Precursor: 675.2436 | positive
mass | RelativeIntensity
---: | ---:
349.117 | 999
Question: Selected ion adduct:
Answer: [2M+Na]+
Question: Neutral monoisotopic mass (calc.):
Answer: 326.1267
Question: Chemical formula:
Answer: C18H18N2O4
Question: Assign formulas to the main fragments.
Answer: 349.117 C18H18N2NaO4+
Question: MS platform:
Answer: Bruker timsTOF Pro 2
Question: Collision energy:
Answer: 20 eV
Question: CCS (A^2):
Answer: 244.2
